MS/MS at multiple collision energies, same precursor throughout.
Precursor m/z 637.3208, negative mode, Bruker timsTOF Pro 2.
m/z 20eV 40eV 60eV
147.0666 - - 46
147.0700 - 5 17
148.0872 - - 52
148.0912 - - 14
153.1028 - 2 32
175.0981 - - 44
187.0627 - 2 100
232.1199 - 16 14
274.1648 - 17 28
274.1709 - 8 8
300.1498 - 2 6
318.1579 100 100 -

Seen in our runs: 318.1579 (C15H20N5O3-) tops the low-energy scan, 187.0627 (C9H7N4O-) tops the high-energy scan.
Question: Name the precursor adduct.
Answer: [2M-H]-
Question: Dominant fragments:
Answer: 318.1579 C15H20N5O3-; 232.1199 C11H14N5O-; 187.0627 C9H7N4O-; 148.0872 C8H10N3-
Question: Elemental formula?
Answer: C15H21N5O3
Question: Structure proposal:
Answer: c1(C(=O)N(CCC)CC(=O)O)cn(C)nc1-c1cnn(CC)c1
Question: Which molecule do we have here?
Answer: 2-(1-{1'-ethyl-1-methyl-1H,1'H-[3,4'-bipyrazol]-4-yl}-N-propylformamido)acetic acid
